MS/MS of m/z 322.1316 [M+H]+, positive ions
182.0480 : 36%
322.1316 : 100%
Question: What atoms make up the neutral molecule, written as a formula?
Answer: C16H20ClN3O2
Question: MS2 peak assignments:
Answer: 182.0480 C8H9ClN3+
Question: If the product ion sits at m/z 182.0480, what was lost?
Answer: C8H12O2
Question: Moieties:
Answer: amide; benzene ring; imidazole; aryl chloride
Question: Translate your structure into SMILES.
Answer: Cn1c(NC(=O)CCC2CCOCC2)nc2c(Cl)cccc21
Question: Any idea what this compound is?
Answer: N-(4-chloro-1-methyl-1H-1,3-benzodiazol-2-yl)-3-(oxan-4-yl)propanamide
Question: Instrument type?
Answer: Orbitrap ID-X
Question: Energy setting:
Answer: NCE 15
